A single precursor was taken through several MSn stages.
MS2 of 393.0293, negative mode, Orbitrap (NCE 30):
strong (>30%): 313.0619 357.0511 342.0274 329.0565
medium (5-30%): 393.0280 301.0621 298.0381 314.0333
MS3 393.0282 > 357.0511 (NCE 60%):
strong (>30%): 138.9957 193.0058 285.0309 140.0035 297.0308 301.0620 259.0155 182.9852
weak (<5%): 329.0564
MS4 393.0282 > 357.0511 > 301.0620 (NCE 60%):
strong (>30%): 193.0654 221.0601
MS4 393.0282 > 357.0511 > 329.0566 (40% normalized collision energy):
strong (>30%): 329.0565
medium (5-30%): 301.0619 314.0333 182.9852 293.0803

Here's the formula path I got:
C19H15Cl2O5- -(ClH)-> C19H14ClO5- -(C2O2)-> C17H14ClO3-
C19H15Cl2O5- -(ClH)-> C19H14ClO5- -(CO)-> C18H14ClO4-
Precursor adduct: [M-H]-. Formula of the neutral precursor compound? C19H16Cl2O5. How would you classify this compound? Phenylpropanoids and polyketides / Depsides and depsidones. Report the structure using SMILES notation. CC=C(C)c1c(Cl)c(O)c(C)c2c1Oc1cc(O)c(Cl)c(C)c1C(=O)O2. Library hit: Ustin II.
